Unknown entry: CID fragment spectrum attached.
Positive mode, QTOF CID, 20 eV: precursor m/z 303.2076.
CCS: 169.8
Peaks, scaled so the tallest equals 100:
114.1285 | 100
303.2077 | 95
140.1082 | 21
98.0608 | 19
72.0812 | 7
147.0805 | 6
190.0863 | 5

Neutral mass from [M+H-H2O]+: 303.2076 + 17.0033 = 320.2109 Da.
Considering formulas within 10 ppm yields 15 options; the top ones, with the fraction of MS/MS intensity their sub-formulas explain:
C15H29FN2O4 -0.8 ppm, 93%
C18H28N2O3 +2.8 ppm, 100%
C12H29N6O2P +6.0 ppm, 96%
C11H25FN8O2 +7.6 ppm, 96%
Preferred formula C18H28N2O3 -- +2.8 ppm, RDBE 6, strongest fragment support.
Main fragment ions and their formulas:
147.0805 C10H11O+, loss of C8H16N2O
140.1082 C8H14NO+, loss of C10H13NO
114.1285 C7H16N+, loss of C11H11NO2
98.0608 C5H8NO+, loss of C13H19NO
72.0812 C4H10N+, loss of C14H17NO2
Possible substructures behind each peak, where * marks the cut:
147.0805 *CC1CCOc2ccccc21
140.1082 *C(=O)N(CC(*)(C)C)C(C)C
114.1285 *N(CC(*)(C)C)C(C)C
98.0608 *CN(C(*)=O)C(C)C
What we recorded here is 1-[(3,4-dihydro-2H-1-benzopyran-4-yl)methyl]-3-(2-hydroxy-2-methylpropyl)-3-(propan-2-yl)urea, with formula C18H28N2O3 and SMILES c12ccccc1OCCC2CNC(=O)N(CC(C)(C)O)C(C)C.
